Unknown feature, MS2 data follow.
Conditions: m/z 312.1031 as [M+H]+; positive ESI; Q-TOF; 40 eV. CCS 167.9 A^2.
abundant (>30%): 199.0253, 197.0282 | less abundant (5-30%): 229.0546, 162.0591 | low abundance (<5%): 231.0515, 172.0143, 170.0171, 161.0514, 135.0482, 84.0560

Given [M+H]+, one obtains M = 312.1031 - 1.0073 = 311.0958 Da.
46 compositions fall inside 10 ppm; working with C13H15ClFN5O (+2.9 ppm; RDBE 8).
Identify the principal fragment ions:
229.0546 C10H11ClFN2O+, loss of C3H5N3
197.0282 C9H7ClFN2+, loss of C4H9N3O
170.0171 C8H6ClFN+, loss of C5H10N4O
162.0591 C9H7FN2+, loss of C4H9ClN3O
Interpreted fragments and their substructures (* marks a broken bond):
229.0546 *C1CC(OC)CN1c1ncc(Cl)cc1F
197.0282 *C1CC(*)N(c2ncc(Cl)cc2F)C1
Match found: C13H15ClFN5O / Fc1cc(Cl)cnc1N1CC(OC)CC1c1nncn1C
